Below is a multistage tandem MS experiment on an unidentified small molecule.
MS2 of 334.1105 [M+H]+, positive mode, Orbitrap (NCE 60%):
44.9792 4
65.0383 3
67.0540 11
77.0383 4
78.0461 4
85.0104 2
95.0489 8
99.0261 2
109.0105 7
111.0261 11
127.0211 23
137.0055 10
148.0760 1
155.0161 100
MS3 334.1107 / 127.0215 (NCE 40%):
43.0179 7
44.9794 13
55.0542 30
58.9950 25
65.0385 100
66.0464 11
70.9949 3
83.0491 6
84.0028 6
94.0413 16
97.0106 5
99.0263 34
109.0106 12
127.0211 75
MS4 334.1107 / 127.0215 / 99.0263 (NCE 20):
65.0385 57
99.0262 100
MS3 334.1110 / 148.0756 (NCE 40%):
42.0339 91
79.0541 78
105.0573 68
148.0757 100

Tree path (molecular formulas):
C17H20NO4S+, minus C11H13NO3 gives C6H7OS+, minus CO gives C5H7S+
C17H20NO4S+, minus C8H10O3S gives C9H10NO+
{"formula": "C17H19NO4S", "smiles": "Cc1sc(C(=O)O)cc1CN(C)CC1COc2ccccc2O1"}
